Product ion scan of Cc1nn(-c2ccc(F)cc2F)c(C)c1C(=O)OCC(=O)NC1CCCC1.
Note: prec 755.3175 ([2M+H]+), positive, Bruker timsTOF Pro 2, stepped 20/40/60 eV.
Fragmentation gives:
235.068 [27]
253.077 [12]
253.082 [3]
378.163 [100]
